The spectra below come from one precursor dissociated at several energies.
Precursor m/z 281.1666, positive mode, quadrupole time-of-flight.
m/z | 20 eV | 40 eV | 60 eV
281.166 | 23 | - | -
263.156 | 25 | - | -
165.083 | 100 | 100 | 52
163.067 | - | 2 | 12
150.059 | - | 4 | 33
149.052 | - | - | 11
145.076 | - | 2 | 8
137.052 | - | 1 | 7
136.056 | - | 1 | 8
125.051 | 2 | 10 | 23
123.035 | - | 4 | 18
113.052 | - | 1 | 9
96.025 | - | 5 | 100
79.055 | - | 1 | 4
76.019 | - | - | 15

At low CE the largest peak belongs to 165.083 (C9H10FN2+); by high CE, 96.025 (C5H3FN+) is largest.
{"adduct": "[M+H]+", "fragments": "263.156 C15H20FN2O+; 165.083 C9H10FN2+; 163.067 C9H8FN2+; 150.059 C8H7FN2+; 149.052 C8H6FN2+; 125.051 C6H6FN2+; 123.035 C6H4FN2+; 96.025 C5H3FN+", "formula": "C15H21FN2O2", "smiles": "c1ccc(F)c(N2CCCC2C2COCCC2(C)O)n1", "name": "3-[1-(3-fluoropyridin-2-yl)pyrrolidin-2-yl]-4-methyloxan-4-ol"}
